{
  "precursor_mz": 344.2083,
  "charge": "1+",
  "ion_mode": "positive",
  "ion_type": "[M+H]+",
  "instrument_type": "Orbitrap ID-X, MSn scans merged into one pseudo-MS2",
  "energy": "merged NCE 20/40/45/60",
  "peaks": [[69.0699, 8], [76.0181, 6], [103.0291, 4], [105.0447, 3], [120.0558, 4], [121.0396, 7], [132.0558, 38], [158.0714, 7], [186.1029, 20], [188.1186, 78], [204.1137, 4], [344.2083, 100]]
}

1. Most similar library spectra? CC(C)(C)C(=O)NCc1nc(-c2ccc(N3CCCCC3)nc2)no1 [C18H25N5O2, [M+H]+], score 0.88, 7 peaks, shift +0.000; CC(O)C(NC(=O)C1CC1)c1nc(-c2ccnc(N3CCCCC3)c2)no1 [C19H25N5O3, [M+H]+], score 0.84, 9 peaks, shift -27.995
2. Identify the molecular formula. C18H25N5O2
3. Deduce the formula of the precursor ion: C18H26N5O2+
4. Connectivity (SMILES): CCCCN(C)C(=O)c1nc(-c2ccnc(N3CCCCC3)c2)no1
5. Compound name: N-BUTYL-N-METHYL-3-[2-(PIPERIDIN-1-YL)PYRIDIN-4-YL]-1,2,4-OXADIAZOLE-5-CARBOXAMIDE
